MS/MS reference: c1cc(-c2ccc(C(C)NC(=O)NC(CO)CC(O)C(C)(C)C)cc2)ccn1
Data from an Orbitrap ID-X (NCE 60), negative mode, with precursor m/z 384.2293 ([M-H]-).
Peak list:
41.998 100 CNO-
154.066 61 C11H8N-
142.123 48
56.050 30 C3H6N-
72.045 27 C3H6NO-
